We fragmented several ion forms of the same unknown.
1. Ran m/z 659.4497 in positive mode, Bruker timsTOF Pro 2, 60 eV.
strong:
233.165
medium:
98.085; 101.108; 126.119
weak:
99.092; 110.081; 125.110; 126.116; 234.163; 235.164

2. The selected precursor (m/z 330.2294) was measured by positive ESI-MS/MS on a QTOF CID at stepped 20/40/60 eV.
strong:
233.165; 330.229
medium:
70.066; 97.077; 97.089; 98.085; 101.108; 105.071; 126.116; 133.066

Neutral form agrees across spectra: 329.2212 from 659.4497 as [2M+H]+; 329.2221 from 330.2294 as [M+H]+.
- Which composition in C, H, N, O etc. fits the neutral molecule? C18H27N5O
- Write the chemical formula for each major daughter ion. from the [2M+H]+ precursor, 126.116 C7H14N2+, 125.110 C7H13N2+, 101.108 C5H13N2+, 99.092 C5H11N2+, 98.085 C5H10N2+
- What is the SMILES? Cc1cccc(OCCN2CCN(Cc3nnc(C)n3C)CC2)c1
